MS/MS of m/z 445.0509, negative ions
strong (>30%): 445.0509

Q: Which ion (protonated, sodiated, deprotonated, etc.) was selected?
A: [M-H]-
Q: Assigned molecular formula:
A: C18H17F3N2O4S2
Q: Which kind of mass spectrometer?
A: Orbitrap ID-X
Q: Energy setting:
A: NCE 20%
